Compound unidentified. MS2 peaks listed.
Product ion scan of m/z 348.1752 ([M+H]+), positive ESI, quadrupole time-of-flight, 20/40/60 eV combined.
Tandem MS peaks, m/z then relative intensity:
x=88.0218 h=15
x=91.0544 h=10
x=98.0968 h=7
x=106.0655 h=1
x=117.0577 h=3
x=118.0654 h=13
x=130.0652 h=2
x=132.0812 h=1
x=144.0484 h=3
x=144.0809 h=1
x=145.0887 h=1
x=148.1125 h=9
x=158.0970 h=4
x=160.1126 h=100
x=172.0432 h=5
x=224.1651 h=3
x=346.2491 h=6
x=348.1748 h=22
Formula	C18H25N3O2S
Name	3-propanoyl-N-{[2-(pyrrolidin-1-yl)phenyl]methyl}-1,3-thiazolidine-4-carboxamide
Smiles	CCC(=O)N1CSCC1C(=O)NCc1ccccc1N1CCCC1
